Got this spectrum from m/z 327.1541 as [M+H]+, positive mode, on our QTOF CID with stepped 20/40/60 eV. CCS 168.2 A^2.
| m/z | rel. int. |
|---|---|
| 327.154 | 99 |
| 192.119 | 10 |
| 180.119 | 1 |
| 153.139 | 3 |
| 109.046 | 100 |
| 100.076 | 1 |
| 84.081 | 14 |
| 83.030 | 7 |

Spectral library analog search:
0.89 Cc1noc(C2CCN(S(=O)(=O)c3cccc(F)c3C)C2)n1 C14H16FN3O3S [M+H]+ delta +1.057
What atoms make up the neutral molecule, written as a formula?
C16H23FN2O2S
Main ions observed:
109.046 C7H6F+; 84.081 C5H10N+
Which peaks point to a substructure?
109.046 = fluorobenzyl
What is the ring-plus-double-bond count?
6
Inferred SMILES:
O=S(=O)(Cc1ccc(F)cc1)N1CCCC1CN1CCCC1
Which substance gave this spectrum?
1-[(4-fluorophenyl)methanesulfonyl]-2-[(pyrrolidin-1-yl)methyl]pyrrolidine
